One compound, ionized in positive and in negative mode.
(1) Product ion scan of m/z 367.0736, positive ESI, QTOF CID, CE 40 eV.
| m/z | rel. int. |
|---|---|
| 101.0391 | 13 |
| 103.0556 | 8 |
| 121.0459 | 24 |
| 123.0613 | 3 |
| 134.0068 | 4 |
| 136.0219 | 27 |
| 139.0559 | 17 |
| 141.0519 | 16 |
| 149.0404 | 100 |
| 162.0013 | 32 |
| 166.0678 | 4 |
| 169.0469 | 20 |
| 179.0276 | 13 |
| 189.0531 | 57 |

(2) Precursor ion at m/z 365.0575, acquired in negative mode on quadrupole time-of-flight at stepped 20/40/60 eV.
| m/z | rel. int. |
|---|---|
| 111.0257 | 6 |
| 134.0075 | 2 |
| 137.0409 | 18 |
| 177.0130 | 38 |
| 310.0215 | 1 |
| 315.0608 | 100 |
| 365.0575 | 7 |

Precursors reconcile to 366.0663 from 367.0736 as [M+H]+; 366.0648 from 365.0575 as [M-H]-.
Formula	C17H13F3N2O2S
Fragments	from the [M-H]- precursor, 315.0608 C16H12FN2O2S-, 177.0130 C8H5N2OS-, 137.0409 C8H6FO-, 111.0257 C6H4FO-
Smiles	CC(NC(=O)c1ccc2ncsc2c1)c1ccc(F)cc1OC(F)F
